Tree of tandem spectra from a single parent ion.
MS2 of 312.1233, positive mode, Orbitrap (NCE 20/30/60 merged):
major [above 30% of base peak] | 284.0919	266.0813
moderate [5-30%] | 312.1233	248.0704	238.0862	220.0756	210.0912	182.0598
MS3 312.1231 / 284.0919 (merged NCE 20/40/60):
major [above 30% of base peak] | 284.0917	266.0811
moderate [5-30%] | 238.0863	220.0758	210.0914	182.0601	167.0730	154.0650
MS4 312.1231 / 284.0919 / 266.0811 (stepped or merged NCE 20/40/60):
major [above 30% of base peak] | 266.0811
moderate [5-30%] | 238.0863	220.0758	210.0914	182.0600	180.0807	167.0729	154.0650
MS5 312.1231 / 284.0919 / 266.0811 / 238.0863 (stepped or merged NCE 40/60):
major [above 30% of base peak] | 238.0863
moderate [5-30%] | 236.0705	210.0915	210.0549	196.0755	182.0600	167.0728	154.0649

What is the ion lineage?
C18H18NO4+, minus C2H4 gives C16H14NO4+, minus H2O gives C16H12NO3+, minus CO gives C15H12NO2+
1. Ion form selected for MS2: [M+H]+
2. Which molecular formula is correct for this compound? C18H17NO4
3. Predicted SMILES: CCOC(=O)c1cc2c(n(-c3ccccc3)c1=O)CCCC2=O
